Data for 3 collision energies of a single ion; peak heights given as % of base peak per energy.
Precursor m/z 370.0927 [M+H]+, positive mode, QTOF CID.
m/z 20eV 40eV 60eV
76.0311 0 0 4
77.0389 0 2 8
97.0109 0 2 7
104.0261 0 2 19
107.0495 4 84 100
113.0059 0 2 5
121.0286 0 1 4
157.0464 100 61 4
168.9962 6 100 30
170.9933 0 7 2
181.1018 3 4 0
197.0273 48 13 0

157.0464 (C8H7F2O+) rules the low-energy spectrum, and 107.0495 (C7H7O+) rules the high-energy one.
{"fragments": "157.0464 C8H7F2O+, 107.0495 C7H7O+, 104.0261 C7H4O+", "formula": "C17H17F2NO4S", "smiles": "CCS(=O)(=O)c1ccccc1C(=O)NCc1ccc(OC(F)F)cc1"}
